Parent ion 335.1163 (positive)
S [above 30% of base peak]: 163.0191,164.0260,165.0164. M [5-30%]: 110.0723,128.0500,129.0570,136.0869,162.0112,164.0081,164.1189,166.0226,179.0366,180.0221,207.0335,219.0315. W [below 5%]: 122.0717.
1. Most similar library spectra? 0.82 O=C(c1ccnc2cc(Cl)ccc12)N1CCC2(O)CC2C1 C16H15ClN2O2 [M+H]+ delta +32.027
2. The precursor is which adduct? [M+H]+
3. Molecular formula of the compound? C17H19ClN2O3
4. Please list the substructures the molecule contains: amide, alcohol, benzene ring, pyridine, aryl chloride
5. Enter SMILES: O=C(NCCC1(O)CCCOC1)c1ccnc2cc(Cl)ccc12
6. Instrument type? Bruker timsTOF Pro 2
7. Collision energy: 60 eV
8. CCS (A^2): 183.3
